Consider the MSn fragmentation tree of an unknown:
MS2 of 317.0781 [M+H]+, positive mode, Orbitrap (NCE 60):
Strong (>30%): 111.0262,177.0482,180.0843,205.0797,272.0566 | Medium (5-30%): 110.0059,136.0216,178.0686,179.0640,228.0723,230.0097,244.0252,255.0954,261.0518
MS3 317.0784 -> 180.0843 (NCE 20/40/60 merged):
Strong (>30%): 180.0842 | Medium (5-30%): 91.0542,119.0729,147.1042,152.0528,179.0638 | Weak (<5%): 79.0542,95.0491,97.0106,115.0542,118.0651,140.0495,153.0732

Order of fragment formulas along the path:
C16H17N2OS2+ -(C6H3NOS)-> C10H14NS+
{"formula": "C16H16N2OS2", "smiles": "CC1N=C(c2cccs2)c2c(sc3c2CCCC3)NC1=O"}
